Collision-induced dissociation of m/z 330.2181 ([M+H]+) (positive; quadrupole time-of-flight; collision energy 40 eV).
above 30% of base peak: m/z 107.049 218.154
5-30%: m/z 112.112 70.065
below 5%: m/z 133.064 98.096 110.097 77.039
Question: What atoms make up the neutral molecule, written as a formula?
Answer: C19H27N3O2
Question: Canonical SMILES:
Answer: CC(C)c1nnc(CN2CCC(CCc3ccc(O)cc3)CC2)o1
